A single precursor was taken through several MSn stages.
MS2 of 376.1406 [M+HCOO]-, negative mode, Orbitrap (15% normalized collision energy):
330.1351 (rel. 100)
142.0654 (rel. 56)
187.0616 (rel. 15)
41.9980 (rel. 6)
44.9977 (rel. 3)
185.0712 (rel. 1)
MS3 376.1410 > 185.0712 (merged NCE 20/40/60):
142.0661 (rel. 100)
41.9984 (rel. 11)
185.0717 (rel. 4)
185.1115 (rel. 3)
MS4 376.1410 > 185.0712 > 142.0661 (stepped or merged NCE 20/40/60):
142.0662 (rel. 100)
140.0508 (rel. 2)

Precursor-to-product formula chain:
C20H18N5O3- -(C9H9N3O2)-> C11H9N2O- -(CHNO)-> C10H8N-
Formula: C19H17N5O
Smiles: O=C(NCCc1nnc2ccccn12)Nc1cccc2ccccc12
Name: 1-naphthalen-1-yl-3-[2-([1,2,4]triazolo[4,3-a]pyridin-3-yl)ethyl]urea
